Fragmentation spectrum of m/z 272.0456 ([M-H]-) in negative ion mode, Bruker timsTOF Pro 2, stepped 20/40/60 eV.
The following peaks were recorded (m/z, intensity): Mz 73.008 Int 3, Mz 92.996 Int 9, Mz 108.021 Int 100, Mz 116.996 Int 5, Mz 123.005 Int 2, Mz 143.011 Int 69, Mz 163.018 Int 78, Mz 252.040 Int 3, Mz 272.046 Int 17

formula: C11H7F4N3O
smiles: O=C(Nc1cn[nH]c1)c1cccc(C(F)(F)F)c1F
